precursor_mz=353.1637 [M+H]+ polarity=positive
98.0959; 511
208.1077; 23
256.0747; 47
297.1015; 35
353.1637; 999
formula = C16H24N4O3S
fragments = 297.1015 C12H17N4O3S+; 256.0747 C10H14N3O3S+; 98.0959 C6H12N+
neutral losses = C4H8 (butene) to 297.1015
smiles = CCCCn1nc2ccc(S(=O)(=O)N3CCCCCC3)cn2c1=O
name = 6-(AZEPANE-1-SULFONYL)-2-BUTYL-2H,3H-[1,2,4]TRIAZOLO[4,3-A]PYRIDIN-3-ONE
instrument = Orbitrap ID-X
collision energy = NCE 20
